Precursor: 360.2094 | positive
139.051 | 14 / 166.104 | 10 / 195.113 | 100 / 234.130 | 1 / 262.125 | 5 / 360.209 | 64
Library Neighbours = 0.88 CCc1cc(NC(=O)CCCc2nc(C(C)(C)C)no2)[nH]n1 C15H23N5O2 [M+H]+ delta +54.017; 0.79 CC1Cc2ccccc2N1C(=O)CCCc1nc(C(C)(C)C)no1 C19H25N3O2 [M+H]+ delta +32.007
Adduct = [M+H]+
Formula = C20H26FN3O2
Fragments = 195.113 C10H15N2O2+, 166.104 C10H13FN+, 139.051 C6H7N2O2+
Smiles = Cc1ccc(F)c2c1N(C(=O)CCCc1nc(C(C)(C)C)no1)CCC2
Instrument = Bruker timsTOF Pro 2
Collision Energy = 20 eV
Ccs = 188.2
